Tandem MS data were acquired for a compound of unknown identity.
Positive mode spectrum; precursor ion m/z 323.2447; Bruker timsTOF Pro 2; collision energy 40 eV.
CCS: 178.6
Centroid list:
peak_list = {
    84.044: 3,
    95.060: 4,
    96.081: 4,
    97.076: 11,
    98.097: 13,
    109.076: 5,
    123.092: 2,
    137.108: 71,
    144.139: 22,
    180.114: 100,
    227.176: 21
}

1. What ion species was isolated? [M+H]+
2. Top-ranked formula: C17H30N4O2
3. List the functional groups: urea; piperidine; pyrazole
4. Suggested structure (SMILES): CCOCC1CCCN(C(=O)NC(C)Cn2nc(C)cc2C)C1
